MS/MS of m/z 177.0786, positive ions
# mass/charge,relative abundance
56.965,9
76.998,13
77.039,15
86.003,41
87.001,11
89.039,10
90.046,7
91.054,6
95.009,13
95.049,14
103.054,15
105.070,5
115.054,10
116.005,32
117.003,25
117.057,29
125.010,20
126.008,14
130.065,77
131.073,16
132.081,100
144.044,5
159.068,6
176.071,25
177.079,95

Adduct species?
[M]+
MONOISOTOPIC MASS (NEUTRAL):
177.0790
Chemical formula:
C10H11NO2
Precursor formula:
C10H11NO2+
What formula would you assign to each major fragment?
176.071 C10H10NO2+; 132.081 C9H10N+; 131.073 C9H9N+; 130.065 C9H8N+; 117.057 C8H7N+
What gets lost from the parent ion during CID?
CH2O2 (formic acid (or H2O + CO)) to 131.073
Structural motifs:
carboxylic acid, aniline nitrogen, benzene ring
Proposed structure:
O=C(O)c1cccc2c1CCCN2
So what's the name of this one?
1,2,3,4-tetrahydroquinoline-5-carboxylic acid
Which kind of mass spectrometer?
Orbitrap ID-X, MSn scans merged into one pseudo-MS2
Which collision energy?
stepped or merged NCE 20/40/45/60
